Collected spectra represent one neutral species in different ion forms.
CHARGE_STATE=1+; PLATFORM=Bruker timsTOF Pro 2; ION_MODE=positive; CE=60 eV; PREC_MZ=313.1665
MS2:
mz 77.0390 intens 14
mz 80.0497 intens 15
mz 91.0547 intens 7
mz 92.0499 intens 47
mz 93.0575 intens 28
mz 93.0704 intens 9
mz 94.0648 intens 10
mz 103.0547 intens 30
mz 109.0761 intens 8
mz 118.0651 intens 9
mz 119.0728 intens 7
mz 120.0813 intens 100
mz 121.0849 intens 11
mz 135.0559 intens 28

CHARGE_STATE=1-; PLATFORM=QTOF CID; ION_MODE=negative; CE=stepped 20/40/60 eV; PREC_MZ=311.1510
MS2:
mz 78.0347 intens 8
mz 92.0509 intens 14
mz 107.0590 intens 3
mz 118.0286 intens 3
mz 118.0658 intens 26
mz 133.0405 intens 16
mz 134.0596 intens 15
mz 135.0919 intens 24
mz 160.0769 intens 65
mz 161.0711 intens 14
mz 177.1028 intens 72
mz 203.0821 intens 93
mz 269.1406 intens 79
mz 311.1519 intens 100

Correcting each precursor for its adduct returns 312.1592 from 313.1665 as [M+H]+; 312.1583 from 311.1510 as [M-H]-.
{"formula": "C17H20N4O2", "fragments": "from the [M+H]+ precursor, 135.0559 C7H7N2O+; 120.0813 C8H10N+; 103.0547 C8H7+; 93.0575 C6H7N+; 92.0499 C6H6N+", "smiles": "CC(=O)Nc1cccc(C(C)NC(=O)NCc2cccnc2)c1"}
